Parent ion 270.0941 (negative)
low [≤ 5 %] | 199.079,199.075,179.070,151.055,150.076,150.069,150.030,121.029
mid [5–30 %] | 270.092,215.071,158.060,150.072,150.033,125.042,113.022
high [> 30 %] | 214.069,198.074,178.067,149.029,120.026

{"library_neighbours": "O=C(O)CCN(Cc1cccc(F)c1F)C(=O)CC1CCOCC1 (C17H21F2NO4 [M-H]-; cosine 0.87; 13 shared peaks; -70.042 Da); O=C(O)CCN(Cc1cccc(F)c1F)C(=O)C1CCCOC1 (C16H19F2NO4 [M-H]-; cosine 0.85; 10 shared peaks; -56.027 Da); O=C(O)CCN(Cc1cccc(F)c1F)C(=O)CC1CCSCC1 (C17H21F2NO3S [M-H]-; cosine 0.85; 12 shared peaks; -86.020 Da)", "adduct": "[M-H]-", "formula": "C13H15F2NO3", "fragments": "214.069 C10H10F2NO2-, 198.074 C10H10F2NO-, 178.067 C10H9FNO-, 149.029 C8H4FNO-, 113.022 C6H3F2-", "smiles": "c1cc(F)c(F)c(CN(CCC(=O)O)C(=O)CC)c1", "instrument": "Bruker timsTOF Pro 2", "collision_energy": "20 eV", "ccs": "162.0"}
